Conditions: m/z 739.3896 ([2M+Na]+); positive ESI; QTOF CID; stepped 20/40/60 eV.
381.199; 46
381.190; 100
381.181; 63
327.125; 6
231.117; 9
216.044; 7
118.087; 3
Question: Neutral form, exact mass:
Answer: 358.2005
Question: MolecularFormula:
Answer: C19H26N4O3
Question: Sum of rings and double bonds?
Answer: 9
Question: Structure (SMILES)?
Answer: NC(=O)C1CCCN(c2ccc(C(=O)NC3CCCCNC3=O)cc2)C1
Question: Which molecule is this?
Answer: 1-{4-[(2-oxoazepan-3-yl)carbamoyl]phenyl}piperidine-3-carboxamide
